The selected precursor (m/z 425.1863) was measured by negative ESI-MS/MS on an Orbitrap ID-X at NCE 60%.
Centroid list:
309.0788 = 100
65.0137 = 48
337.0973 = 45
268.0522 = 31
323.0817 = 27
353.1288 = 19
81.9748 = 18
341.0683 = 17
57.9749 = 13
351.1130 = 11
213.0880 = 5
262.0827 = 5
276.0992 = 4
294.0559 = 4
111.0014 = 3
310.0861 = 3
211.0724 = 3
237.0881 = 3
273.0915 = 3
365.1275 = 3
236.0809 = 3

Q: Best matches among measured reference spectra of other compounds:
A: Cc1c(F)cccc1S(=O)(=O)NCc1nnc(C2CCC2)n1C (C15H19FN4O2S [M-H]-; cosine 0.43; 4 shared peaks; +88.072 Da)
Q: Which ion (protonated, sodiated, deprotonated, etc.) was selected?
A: [M-H]-
Q: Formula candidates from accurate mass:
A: C19H30N4O5S (-0.3 ppm), C14H30F4N4O4S (+2.8 ppm), C20H26N8OS (-3.4 ppm); 69 CHNOPSFCl formulas within 5 ppm
Q: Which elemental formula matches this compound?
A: C20H26N8OS
Q: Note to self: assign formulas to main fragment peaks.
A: 353.1288 C16H17N8S-; 351.1130 C16H15N8S-; 337.0973 C15H13N8S-; 323.0817 C14H11N8S-; 294.0559 C13H8N7S-; 213.0880 C10H9N6-; 81.9748 C3NS-; 65.0137 C3HN2-
Q: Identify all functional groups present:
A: alcohol; tertiary amine; imidazole; pyrazole
Q: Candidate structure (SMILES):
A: CCN(Cc1cc(Nc2nc(C)cn3c(-c4cn[nH]c4)cnc23)sn1)C(C)(C)CO
